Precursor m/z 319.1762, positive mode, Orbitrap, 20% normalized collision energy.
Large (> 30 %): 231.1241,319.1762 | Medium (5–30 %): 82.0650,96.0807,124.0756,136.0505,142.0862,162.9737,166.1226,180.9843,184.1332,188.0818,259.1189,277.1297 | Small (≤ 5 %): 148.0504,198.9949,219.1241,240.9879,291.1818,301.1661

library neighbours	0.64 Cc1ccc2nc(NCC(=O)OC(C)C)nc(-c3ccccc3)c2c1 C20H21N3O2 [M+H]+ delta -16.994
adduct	[M+H]+
formula	C16H22N4O3
smiles	CCCOCC(=O)N1CCC(n2c(=O)[nH]c3cccnc32)CC1
